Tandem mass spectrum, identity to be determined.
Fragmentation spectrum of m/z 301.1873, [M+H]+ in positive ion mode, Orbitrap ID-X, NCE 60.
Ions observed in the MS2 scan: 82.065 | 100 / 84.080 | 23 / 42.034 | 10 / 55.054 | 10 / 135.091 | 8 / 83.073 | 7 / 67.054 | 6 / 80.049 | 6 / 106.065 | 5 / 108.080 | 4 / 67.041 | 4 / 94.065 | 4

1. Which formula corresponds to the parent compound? C14H20N8
2. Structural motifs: tertiary amine, pyrrolidine
3. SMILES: c1c(C2CC2)nnn1C1CCN(Cc2nnnn2C2CC2)C1
